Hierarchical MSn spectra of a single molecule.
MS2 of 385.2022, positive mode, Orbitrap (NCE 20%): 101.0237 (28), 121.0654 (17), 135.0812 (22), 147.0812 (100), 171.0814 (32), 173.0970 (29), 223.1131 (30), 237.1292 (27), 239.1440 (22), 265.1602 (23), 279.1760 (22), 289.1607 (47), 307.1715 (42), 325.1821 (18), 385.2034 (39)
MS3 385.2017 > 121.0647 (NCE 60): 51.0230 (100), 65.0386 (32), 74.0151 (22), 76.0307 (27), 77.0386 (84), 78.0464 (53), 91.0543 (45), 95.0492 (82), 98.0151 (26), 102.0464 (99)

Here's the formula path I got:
C23H29O5+ -(C15H20O4)-> C8H9O+
{"adduct": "[M+H-H2O]+", "formula": "C23H30O6", "name": "prednisolone acetate", "smiles": "CC(=O)OCC(=O)C1(O)CCC2C3CCC4=CC(=O)C=CC4(C)C3C(O)CC21C"}
